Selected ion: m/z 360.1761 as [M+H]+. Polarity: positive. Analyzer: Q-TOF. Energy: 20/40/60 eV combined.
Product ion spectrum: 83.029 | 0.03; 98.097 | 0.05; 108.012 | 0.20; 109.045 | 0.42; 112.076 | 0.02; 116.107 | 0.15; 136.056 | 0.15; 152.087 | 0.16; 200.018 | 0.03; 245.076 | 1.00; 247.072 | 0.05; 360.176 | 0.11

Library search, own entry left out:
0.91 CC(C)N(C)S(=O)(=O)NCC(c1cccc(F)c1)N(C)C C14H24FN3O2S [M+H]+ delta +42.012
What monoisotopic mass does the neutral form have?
359.1679
Formula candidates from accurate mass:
C24H22FNO (+0.8 ppm), C16H26FN3O3S (+2.6 ppm), C14H28F3N3S2 (+3.2 ppm), C13H30FN3O3S2 (-6.8 ppm), C9H27ClN9O2P (-7.1 ppm); 60 CHNOPSFCl formulas within 10 ppm
Formula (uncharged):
C16H26FN3O3S
Label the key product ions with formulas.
245.076 C10H14FN2O2S+, 109.045 C7H6F+, 108.012 C2H6NO2S+
Seeing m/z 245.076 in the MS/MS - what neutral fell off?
C6H13NO
Groups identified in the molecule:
tertiary amine, sulfonamide, benzene ring, morpholine, aryl fluoride
Annotated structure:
N(C)(C)C(CNS(=O)(=O)N1CC(C)OC(C)C1)c1cccc(F)c1
